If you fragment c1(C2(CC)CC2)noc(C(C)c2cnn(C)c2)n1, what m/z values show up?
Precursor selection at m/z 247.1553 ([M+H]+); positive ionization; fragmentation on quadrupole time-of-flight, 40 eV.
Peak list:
67.0419 2
68.0499 5
82.0657 8
83.0610 4
94.0537 2
95.0611 2
109.0769 100
CCS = 167.7
